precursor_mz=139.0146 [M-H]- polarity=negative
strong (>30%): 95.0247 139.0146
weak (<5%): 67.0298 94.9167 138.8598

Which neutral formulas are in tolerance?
C3H6F2N2S (-0.7 ppm), C5H4N2O3 (-2.3 ppm)
Formula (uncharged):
C5H4N2O3
Q: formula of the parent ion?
C5H3N2O3-
Top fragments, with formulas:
95.0247 C4H3N2O-
Rings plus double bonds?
5
What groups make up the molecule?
carboxylic acid
Name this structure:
5-hydroxypyrazine-2-carboxylic acid
Predicted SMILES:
O=C(O)c1c[nH]c(=O)cn1
MS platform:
Orbitrap ID-X
Which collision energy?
NCE 20
